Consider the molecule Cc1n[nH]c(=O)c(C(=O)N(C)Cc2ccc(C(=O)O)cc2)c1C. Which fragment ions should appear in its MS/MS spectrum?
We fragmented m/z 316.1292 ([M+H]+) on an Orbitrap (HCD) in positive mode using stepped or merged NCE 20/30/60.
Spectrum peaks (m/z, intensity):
│ mass/charge │ Height │ assignment │
│ 135.0439 │ 100 │ C8H7O2+ │
│ 107.0489 │ 71 │ C7H7O+ │
│ 316.1293 │ 9 │ C16H18N3O4+ │
│ 169.0609 │ 7 │  │
│ 164.0820 │ 5 │ C8H10N3O+ │
│ 95.0489 │ 4 │ C6H7O+ │
│ 148.0757 │ 3 │ C9H10NO+ │
│ 180.0769 │ 3 │ C8H10N3O2+ │
│ 79.0540 │ 2 │ C6H7+ │
